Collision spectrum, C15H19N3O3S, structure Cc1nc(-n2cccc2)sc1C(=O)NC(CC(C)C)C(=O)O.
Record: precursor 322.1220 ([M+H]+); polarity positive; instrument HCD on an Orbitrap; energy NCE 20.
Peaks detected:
[86.0959,3.5], [191.0267,70.6], [206.0959,3.9], [276.1160,26.5], [322.1213,100.0]
